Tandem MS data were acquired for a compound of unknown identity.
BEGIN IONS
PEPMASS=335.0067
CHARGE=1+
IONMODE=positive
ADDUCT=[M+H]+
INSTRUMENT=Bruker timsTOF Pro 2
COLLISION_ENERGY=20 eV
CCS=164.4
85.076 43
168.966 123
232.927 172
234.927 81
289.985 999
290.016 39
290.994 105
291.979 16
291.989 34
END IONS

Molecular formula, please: C11H15BrN2O3S. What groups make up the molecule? amide; sulfonamide; benzene ring; aryl bromide. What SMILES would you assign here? c1c(Br)cc(C)cc1S(=O)(=O)N(CC)CC(N)=O.
